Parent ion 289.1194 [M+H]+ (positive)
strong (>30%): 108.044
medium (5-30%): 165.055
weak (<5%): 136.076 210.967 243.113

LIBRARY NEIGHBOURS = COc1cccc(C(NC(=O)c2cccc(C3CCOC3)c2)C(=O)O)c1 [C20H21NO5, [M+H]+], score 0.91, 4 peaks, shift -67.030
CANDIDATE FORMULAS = C12H17FN2O5 (-0.1 ppm), C8H16N8O2S (+1.5 ppm), C13H21O5P (-1.9 ppm), C15H16N2O4 (+3.9 ppm), C7H21ClN6O2S (-4.9 ppm); 20 CHNOPSFCl formulas within 5 ppm
FORMULA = C15H16N2O4
FRAGMENTS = 243.113 C14H15N2O2+, 165.055 C9H9O3+, 136.076 C8H10NO+, 108.044 C6H6NO+
SMILES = COc1ccc(C(NC(=O)c2c[nH]cc2C)C(=O)O)cc1
INSTRUMENT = Orbitrap ID-X
COLLISION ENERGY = NCE 15%
